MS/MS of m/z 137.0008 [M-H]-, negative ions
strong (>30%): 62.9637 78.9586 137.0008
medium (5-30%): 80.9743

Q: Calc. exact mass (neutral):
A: 138.0082
Q: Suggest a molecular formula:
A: C3H7O4P
Q: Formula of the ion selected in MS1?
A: C3H6O4P-
Q: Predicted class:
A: Organic phosphonic acids and derivatives / Organic phosphonic acids
Q: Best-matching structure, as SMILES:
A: CC1OC1P(=O)(O)O
Q: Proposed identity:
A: Fosfomycin
Q: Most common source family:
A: Streptomycetaceae
Q: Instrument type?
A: Orbitrap ID-X
Q: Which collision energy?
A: stepped or merged NCE 20/30/60
